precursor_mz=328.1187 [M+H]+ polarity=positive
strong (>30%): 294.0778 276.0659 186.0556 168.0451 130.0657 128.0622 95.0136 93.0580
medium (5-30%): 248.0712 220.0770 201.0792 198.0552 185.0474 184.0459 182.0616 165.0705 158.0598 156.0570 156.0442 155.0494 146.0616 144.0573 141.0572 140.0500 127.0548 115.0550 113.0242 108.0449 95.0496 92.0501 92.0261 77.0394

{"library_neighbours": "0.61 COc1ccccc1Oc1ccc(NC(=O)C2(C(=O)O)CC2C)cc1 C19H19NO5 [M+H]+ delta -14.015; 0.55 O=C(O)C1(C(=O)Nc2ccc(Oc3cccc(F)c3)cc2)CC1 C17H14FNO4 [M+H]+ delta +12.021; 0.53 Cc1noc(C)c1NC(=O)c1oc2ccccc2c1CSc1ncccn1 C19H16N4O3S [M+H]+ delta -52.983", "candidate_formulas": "C18H17NO5 (+2.3 ppm), C12H19F2NO7 (-4.7 ppm), C18H18ClN3O (-7.4 ppm), C10H20Cl2FN7 (-8.3 ppm); 51 CHNOPSFCl formulas within 10 ppm", "formula": "C18H17NO5", "fragments": "186.0556 C11H8NO2+, 168.0451 C11H6NO+, 130.0657 C9H8N+, 95.0136 C5H3O2+, 93.0580 C6H7N+", "groups": "carboxylic acid, amide, methoxy, benzene ring", "smiles": "COc1cccc(Oc2ccc(NC(=O)C3(C(=O)O)CC3)cc2)c1", "instrument": "Bruker timsTOF Pro 2", "collision_energy": "60 eV"}
